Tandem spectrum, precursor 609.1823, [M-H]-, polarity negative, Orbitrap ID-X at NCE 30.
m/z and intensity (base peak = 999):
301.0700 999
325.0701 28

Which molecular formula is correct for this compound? C28H34O15
Give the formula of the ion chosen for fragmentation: C28H33O15-
Natural-product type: Shikimates and Phenylpropanoids > Flavonoids
functional_groups: ketone, phenol, alcohol, methoxy, glycoside, benzene ring
Tentative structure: COc1ccc(C2CC(=O)c3c(O)cc(OC4OC(COC5OC(C)C(O)C(O)C5O)C(O)C(O)C4O)cc3O2)cc1O
Any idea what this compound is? hesperidin
